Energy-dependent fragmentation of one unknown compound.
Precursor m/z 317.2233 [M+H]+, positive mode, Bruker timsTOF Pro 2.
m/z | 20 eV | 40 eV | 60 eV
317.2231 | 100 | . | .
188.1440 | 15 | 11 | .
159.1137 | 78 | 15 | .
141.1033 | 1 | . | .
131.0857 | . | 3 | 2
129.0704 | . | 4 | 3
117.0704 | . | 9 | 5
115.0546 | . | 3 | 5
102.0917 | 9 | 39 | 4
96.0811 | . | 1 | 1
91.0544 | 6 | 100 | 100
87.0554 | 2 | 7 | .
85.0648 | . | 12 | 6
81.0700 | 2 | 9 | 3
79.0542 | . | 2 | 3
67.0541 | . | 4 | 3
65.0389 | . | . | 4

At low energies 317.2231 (C19H29N2O2+) dominates the spectrum; 91.0544 (C7H7+) does so at high energies.
Question: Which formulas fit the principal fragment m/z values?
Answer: 188.1440 C13H18N+; 159.1137 C7H15N2O2+; 102.0917 C5H12NO+; 91.0544 C7H7+; 85.0648 C5H9O+
Question: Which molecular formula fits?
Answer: C19H28N2O2
Question: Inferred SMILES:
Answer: O=C(CNC1CCCC1Cc1ccccc1)NC1CCOCC1
